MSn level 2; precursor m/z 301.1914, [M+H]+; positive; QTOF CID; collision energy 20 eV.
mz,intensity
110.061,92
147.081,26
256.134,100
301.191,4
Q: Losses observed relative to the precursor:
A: C2H7N (dimethylamine or ethylamine) to 256.134
Q: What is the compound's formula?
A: C18H24N2O2
Q: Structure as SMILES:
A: CN(C)C(CNC(=O)CCCc1ccccc1)c1ccco1
